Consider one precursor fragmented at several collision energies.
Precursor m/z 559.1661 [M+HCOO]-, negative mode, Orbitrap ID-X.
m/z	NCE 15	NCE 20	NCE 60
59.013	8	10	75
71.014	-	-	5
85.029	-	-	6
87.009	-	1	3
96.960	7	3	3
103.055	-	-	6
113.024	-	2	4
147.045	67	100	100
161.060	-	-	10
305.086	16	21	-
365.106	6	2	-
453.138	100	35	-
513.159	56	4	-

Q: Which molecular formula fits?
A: C23H30O13
Q: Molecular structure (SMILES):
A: CC(=O)OC1C(CO)OC(CO)(OC2OC(COC(=O)C=Cc3ccccc3)C(O)C(O)C2O)C1O
